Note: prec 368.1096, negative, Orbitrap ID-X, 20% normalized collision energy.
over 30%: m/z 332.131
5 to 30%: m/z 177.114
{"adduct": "[M+Cl]-", "neutral_mass": "333.1401", "candidate_formulas": "C10H25ClFN5O2S (+0.1 ppm), C16H17F2N5O (+0.2 ppm), C8H21F2N7O3S (+2.2 ppm), C15H24FNO4S (-2.4 ppm), C13H23F4NO2S (+4.9 ppm); 24 CHNOPSFCl formulas within 5 ppm", "formula": "C16H17F2N5O", "smiles": "Cc1ccc(N2CCN(C(=O)Nc3cc(F)cc(F)c3)CC2)nn1", "name": "N-(3,5-difluorophenyl)-4-(6-methylpyridazin-3-yl)piperazine-1-carboxamide"}
